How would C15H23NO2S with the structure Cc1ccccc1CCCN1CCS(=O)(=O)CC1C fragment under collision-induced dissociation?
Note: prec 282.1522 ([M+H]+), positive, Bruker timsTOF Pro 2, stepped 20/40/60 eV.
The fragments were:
dominant, >30%: 105.0705; 282.1529
intermediate, 5-30%: 77.0393; 79.0551; 103.0549
minor, <5%: 117.0705; 133.1015; 150.0588
CCS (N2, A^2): 161.1
